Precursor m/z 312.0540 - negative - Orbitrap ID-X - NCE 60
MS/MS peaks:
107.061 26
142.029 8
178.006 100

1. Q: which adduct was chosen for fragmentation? [M-H]-
2. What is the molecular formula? C16H12ClN3O2
3. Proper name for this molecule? 8-chloro-4-hydroxy-N-(3-methylpyridin-2-yl)quinoline-3-carboxamide
4. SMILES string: Cc1cccnc1NC(=O)c1c[nH]c2c(Cl)cccc2c1=O
